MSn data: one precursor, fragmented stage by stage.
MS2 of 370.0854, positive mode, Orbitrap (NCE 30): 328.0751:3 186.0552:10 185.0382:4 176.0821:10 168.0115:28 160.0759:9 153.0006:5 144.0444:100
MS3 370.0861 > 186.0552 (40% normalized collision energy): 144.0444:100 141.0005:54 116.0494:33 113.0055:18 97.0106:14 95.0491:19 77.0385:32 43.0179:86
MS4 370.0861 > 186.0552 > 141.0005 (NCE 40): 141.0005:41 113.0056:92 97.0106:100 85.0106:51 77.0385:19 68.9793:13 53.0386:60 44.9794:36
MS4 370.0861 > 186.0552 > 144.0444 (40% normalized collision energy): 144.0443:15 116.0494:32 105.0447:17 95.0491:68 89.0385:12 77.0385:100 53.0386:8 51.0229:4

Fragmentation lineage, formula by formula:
C18H16N3O4S+ -(C7H8N2O2S)-> C11H8NO2+ -(C2H2O)-> C9H6NO+
1. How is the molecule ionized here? [M+H]+
2. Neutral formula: C18H15N3O4S
3. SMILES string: CC(=NNC(=O)c1c(-c2ccccc2)noc1C)c1ccc(C(=O)O)s1
4. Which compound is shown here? 5-{N-[(5-methyl-3-phenyl-4-isoxazolyl)carbonyl]ethanehydrazonoyl}-2-thiophenecarboxylic acid
